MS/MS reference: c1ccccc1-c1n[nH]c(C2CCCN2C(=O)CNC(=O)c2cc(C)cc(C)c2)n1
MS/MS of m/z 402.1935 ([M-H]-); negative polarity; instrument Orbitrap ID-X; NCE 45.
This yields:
41.9981 Th, 2 / 144.0814 Th, 3 / 184.0875 Th, 14 / 188.0712 Th, 11 / 196.0875 Th, 16 / 205.0977 Th, 7 / 213.1140 Th, 100
